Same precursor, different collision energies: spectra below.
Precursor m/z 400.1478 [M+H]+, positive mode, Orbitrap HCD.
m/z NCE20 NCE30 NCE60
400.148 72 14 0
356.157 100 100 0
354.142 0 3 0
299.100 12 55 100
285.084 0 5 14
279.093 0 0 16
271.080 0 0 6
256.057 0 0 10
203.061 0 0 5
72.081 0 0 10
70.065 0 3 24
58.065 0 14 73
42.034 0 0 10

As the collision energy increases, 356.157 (C20H20F2N3O+) gives way to 299.100 (C17H13F2N2O+) as the dominant ion.
{"fragments": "356.157 C20H20F2N3O+, 299.100 C17H13F2N2O+, 285.084 C16H11F2N2O+, 279.093 C17H12FN2O+, 72.081 C4H10N+, 70.065 C4H8N+, 58.065 C3H8N+", "formula": "C21H19F2N3O3", "smiles": "CN1CCN(c2cc3c(cc2F)c(=O)c(C(=O)O)cn3-c2ccc(F)cc2)CC1", "name": "Difloxacin"}
